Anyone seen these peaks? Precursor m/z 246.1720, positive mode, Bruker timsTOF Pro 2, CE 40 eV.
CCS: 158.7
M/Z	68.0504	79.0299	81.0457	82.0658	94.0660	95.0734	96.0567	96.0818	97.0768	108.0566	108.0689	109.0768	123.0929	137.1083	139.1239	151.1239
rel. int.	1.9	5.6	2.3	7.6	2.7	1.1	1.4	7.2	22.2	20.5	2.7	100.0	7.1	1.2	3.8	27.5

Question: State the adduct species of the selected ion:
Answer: [M+H]+
Question: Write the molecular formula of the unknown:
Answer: C13H19N5
Question: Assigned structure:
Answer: CCCn1nc(C)c(CNc2cnccn2)c1C
